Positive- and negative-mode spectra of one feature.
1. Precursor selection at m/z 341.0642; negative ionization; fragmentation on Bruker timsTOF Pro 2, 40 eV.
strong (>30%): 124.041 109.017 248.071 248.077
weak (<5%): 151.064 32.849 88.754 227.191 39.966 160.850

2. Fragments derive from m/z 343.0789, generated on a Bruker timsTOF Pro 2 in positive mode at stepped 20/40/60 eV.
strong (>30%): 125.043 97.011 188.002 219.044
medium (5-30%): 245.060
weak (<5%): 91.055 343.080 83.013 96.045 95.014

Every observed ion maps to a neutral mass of 342.0715 from 341.0642 as [M-H]-; 342.0716 from 343.0789 as [M+H]+.
formula	C14H18N2O4S2
fragments	from the [M-H]- precursor, 248.077 C13H14NO2S-; 124.041 C6H6NO2-
smiles	CNS(=O)(=O)c1cc(C(=O)N(C)C(C)Cc2cccs2)co1
